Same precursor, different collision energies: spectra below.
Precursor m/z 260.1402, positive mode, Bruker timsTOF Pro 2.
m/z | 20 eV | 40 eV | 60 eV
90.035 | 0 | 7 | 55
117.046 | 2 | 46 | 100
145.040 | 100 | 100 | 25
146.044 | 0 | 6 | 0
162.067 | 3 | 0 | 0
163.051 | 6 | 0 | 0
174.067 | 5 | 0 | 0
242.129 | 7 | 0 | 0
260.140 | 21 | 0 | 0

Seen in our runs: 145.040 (C8H5N2O+) tops the low-energy scan, 117.046 (C7H5N2+) tops the high-energy scan.
ADDUCT: [M+H]+
FRAGMENTS: 145.040 C8H5N2O+, 117.046 C7H5N2+, 90.035 C6H4N+
FORMULA: C14H17N3O2
SMILES: C1CC(C(O)CNC(=O)c2cc3cccnc3[nH]2)C1
